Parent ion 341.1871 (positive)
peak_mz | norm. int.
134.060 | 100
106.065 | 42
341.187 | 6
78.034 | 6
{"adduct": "[M+H]+", "formula": "C20H24N2O3", "precursor_ion": "C20H25N2O3+", "fragments": "134.060 C8H8NO+, 106.065 C7H8N+, 78.034 C5H4N+", "smiles": "COc1cc2c(cc1OC)CCN(C(=O)CCc1ccccn1)CC2", "instrument": "Bruker timsTOF Pro 2", "collision_energy": "20/40/60 eV combined", "ccs": "170.1"}
